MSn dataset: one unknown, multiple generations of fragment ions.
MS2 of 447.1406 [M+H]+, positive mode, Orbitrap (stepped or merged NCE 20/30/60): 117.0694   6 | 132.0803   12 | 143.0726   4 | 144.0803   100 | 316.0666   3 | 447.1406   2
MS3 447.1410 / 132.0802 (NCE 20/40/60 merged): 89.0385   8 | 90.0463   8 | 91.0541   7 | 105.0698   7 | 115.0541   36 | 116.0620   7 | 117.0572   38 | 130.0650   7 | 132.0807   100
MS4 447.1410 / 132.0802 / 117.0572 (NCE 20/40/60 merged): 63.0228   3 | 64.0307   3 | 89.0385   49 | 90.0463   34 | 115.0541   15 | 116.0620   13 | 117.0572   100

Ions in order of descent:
C22H27N2O4S2+, minus C13H17NO4S2 gives C9H10N+, minus CH3 gives C8H7N+
What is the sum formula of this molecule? C22H26N2O4S2. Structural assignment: CCc1ccc(S(=O)(=O)C2CS(=O)(=O)CC2NCCc2c[nH]c3ccccc23)cc1.
